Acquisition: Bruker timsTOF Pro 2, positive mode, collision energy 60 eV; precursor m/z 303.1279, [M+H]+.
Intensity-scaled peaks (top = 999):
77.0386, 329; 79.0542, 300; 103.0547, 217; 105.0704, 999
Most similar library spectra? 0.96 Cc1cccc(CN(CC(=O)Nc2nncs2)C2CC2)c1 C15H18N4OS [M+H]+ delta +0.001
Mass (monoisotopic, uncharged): 302.1201
Give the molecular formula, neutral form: C15H18N4OS
Are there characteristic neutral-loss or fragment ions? 77.0386 = phenyl
Index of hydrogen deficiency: 9
What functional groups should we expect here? amide; tertiary amine; benzene ring
Translate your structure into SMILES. Cc1ccc(CN(CC(=O)Nc2nncs2)C2CC2)cc1
